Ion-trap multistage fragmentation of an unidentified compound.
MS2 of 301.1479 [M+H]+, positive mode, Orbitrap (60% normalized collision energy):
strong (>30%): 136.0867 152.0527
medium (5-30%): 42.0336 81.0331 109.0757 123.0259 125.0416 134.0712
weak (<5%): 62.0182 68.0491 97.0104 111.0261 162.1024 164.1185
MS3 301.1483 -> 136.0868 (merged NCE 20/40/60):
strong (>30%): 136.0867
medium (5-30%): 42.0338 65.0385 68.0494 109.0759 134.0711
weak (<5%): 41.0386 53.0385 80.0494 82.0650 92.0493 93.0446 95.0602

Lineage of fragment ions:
C16H21N4S+ -(C9H11NS)-> C7H10N3+
{"formula": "C16H20N4S", "smiles": "Cc1ncnc(N2CC(N3CCc4sccc4C3)C2)c1C"}
